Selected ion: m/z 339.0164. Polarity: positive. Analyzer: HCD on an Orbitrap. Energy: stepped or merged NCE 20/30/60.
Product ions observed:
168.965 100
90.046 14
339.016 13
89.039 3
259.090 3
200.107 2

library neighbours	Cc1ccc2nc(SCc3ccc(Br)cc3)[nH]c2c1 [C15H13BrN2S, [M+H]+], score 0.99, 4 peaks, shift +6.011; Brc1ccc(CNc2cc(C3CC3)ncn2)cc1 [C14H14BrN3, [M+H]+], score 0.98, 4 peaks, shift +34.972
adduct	[M+H]+
formula	C14H15BrN2OS
precursor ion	C14H16BrN2OS+
rdbe	8
smiles	CCc1c(C)[nH]c(SCc2ccc(Br)cc2)nc1=O
